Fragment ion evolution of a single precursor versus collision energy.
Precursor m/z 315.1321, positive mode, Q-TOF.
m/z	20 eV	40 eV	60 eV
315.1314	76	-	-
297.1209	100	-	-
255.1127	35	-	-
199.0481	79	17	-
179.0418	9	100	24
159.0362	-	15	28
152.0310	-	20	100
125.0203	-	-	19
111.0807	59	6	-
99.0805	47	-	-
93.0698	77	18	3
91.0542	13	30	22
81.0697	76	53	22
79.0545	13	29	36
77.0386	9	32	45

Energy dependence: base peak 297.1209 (C15H16F3N2O+) at low CE -> 152.0310 (C8H4F2N+) at high CE.
Adduct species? [M+H]+
Assigned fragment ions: 297.1209 C15H16F3N2O+; 255.1127 C15H15N2O2+; 199.0481 C9H6F3N2+; 179.0418 C9H5F2N2+; 152.0310 C8H4F2N+; 125.0203 C7H3F2+; 111.0807 C7H11O+; 99.0805 C6H11O+
Neutral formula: C15H17F3N2O2
Translate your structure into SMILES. N#Cc1ccc(C(F)(F)F)c(NCC2(CCO)CCOC2)c1
